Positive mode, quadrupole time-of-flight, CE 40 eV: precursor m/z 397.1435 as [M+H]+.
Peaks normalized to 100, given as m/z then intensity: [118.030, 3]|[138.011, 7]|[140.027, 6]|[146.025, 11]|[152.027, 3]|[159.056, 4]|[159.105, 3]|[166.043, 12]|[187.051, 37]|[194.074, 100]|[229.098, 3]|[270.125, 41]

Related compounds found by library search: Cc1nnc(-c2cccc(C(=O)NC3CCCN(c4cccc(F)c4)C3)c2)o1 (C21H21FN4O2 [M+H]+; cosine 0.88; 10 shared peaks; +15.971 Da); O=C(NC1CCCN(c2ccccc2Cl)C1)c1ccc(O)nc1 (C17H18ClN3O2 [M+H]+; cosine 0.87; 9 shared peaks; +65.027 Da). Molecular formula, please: C21H21ClN4O2. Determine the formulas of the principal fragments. 194.074 C11H13ClN+, 166.043 C9H9ClN+, 140.027 C7H7ClN+, 138.011 C7H5ClN+. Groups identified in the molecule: amide; aniline nitrogen; benzene ring; piperidine; aryl chloride. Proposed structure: Cc1nnc(-c2cccc(C(=O)NC3CCCN(c4ccccc4Cl)C3)c2)o1.
